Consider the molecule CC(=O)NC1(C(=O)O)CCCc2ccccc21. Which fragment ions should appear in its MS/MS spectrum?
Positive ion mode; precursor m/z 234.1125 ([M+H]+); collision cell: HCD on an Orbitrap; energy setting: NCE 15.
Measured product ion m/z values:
129.0698	100	C10H9+
175.0755	43	C11H11O2+
60.0442	34	C2H6NO+
147.0804	9	C10H11O+
157.0648	5	C11H9O+
188.1072	5	C12H14NO+
146.0965	3	C10H12N+
